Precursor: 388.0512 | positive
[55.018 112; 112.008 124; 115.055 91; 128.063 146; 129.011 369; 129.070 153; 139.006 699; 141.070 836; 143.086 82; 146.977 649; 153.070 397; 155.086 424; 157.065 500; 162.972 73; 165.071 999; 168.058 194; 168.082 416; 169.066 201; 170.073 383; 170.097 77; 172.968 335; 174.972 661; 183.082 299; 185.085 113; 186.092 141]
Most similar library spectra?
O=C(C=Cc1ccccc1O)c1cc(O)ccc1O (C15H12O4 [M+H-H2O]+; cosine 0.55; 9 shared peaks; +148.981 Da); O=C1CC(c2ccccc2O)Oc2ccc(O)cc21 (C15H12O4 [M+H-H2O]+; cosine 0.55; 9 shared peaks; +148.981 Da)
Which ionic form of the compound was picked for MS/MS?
[M+H-H2O]+
Which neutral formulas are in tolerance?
C14H14F3N5O2S2 (+1.0 ppm), C20H17Cl2NO4 (+2.5 ppm), C22H7F4N3O (+4.8 ppm); 111 CHNOPSFCl formulas within 5 ppm
Formula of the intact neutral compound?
C20H17Cl2NO4
Which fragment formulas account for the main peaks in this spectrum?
174.972 C7H5Cl2O+, 157.065 C11H9O+, 155.086 C12H11+, 146.977 C6H5Cl2+, 141.070 C11H9+
Deduced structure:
O=C(COc1ccc(Cl)cc1Cl)NCC(O)c1ccc(-c2ccco2)cc1
Which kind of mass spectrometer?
Orbitrap ID-X
Energy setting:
NCE 60%
